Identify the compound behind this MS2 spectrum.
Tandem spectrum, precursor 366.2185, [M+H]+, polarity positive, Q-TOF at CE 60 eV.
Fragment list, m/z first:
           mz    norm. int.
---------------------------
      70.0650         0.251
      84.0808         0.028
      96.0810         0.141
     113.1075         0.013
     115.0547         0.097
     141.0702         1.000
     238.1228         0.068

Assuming [M+H]+, subtracting the adduct gives 366.2185 - 1.0073 = 365.2112 Da for the neutral.
formula_candidates=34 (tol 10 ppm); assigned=C22H27N3O2; error=+2.5 ppm; rdbe=11
Top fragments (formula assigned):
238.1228 C16H16NO+, loss of C6H12N2O
141.0702 C11H9+, loss of C11H19N3O2
96.0810 C6H10N+, loss of C16H18N2O2
70.0650 C4H8N+, loss of C18H20N2O2
Q: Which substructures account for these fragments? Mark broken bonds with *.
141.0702 *Cc1ccc2ccccc2c1
96.0810 *CN1CCC(*)CC1
The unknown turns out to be N-cyclopropyl-2-{4-[2-(naphthalen-2-yl)acetamido]piperidin-1-yl}acetamide; its formula is C22H27N3O2 and its SMILES is c12ccccc1ccc(CC(=O)NC1CCN(CC(=O)NC3CC3)CC1)c2.
